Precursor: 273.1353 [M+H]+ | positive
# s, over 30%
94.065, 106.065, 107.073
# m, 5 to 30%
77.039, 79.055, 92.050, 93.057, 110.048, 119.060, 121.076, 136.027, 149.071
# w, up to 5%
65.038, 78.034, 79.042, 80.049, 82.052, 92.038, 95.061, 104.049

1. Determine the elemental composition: C14H16N4O2
2. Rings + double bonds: 9
3. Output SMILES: COc1ncccc1NC(=O)NCc1ccncc1C
4. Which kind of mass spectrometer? Bruker timsTOF Pro 2
5. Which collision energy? 60 eV
6. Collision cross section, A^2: 170.6
